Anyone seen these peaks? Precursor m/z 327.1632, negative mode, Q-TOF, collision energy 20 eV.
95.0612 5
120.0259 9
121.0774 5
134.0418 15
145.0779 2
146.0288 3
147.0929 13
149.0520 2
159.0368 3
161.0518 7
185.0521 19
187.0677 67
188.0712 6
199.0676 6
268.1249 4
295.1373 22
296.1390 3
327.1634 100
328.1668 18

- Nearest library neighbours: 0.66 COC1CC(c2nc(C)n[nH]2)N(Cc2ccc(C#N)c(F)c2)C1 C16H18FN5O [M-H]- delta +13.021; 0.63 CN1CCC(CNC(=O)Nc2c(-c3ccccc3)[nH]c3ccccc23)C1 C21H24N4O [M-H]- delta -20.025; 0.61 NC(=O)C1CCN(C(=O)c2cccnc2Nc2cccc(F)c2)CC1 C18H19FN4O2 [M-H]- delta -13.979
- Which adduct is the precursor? [M-H]-
- Which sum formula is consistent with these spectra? C18H21FN4O
- Product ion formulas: 295.1373 C17H16FN4-; 199.0676 C12H8FN2-; 187.0677 C11H8FN2-; 185.0521 C11H6FN2-; 161.0518 C9H6FN2-; 147.0929 C9H11N2-; 134.0418 C8H5FN-; 120.0259 C7H3FN-
- Detected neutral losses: CH4O (methanol) to 295.1373
- Name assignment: 4-{[(2S,4R)-2-(4,5-dimethyl-1H-imidazol-2-yl)-4-methoxypyrrolidin-1-yl]methyl}-2-fluorobenzonitrile
- Assigned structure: COC1CC(c2nc(C)c(C)[nH]2)N(Cc2ccc(C#N)c(F)c2)C1
